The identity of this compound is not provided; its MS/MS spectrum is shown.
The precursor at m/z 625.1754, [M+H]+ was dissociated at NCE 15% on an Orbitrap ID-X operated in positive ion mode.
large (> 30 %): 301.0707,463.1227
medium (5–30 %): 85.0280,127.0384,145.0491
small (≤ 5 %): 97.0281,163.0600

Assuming [M+H]+, what neutral mass results? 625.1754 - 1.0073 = 624.1681 Da.
532 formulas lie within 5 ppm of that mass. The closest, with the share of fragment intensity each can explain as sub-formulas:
C31H22F2N8O5 0.0 ppm, 100%
C34H34Cl2O7 -0.1 ppm, 100%
C33H34ClO8P +0.2 ppm, 100%
C27H27F3N4O10 +0.3 ppm, 100%
C28H32O16 -1.5 ppm, 100%
Tied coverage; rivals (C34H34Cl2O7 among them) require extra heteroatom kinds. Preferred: C28H32O16, -1.5 ppm, RDBE 13.
Formulas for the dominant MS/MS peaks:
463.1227 C22H23O11+, loss of an anhydrohexose (C6H10O5)
301.0707 C16H13O6+, loss of C12H20O10
145.0491 C6H9O4+, loss of C22H24O12
127.0384 C6H7O3+, loss of C22H26O13
97.0281 C5H5O2+, loss of C23H28O14
85.0280 C4H5O2+, loss of C24H28O14
Fragment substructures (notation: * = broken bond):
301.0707 *Oc1ccc(-c2oc3cc(OC)cc(O)c3c(=O)c2O*)cc1
Origin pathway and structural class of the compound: Shikimates and Phenylpropanoids / Flavonoids / Flavonols
Conclusion: Complanatuside, C28H32O16, COc1cc(O)c2c(=O)c(OC3OC(CO)C(O)C(O)C3O)c(-c3ccc(OC4OC(CO)C(O)C(O)C4O)cc3)oc2c1.
